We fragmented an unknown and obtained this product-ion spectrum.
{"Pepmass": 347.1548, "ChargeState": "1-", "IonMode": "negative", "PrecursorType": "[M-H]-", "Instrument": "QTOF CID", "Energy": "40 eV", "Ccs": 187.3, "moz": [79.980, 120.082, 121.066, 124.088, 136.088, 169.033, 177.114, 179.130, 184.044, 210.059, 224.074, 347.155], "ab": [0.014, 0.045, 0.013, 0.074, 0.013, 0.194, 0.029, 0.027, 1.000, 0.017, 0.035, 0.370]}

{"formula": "C17H24N4O2S", "groups": "sulfonamide, benzene ring", "smiles": "c1ccc(S(=O)(=O)NC2CCc3nc(C(C)C)nn3C2)c(CC)c1"}
